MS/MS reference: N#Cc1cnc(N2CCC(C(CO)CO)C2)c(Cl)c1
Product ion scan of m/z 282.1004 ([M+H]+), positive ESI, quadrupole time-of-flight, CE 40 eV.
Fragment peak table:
ABUNDANT (>30%): 166.0184 [C7H5ClN3+] | LESS ABUNDANT (5-30%): 83.0502 [C5H7O+] 92.0370 [C5H4N2+] 93.0721 136.9907 [C6H2ClN2+] 178.0201 206.0476 [C10H9ClN3+]
CCS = 161.7
